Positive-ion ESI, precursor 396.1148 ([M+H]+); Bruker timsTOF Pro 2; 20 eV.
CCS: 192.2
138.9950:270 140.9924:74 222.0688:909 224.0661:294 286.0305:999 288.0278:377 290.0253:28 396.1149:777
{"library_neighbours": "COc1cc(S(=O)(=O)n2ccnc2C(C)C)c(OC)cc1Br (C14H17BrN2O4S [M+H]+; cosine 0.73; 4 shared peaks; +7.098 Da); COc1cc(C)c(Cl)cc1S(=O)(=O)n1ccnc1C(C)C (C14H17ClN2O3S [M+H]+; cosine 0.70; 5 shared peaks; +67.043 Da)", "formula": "C18H22ClN3O3S", "groups": "amide, nitrile, sulfonamide, benzene ring, piperidine, aryl chloride", "smiles": "C1CC(C#N)CCN1S(=O)(=O)C1CCCN(C(=O)c2cccc(Cl)c2)C1"}
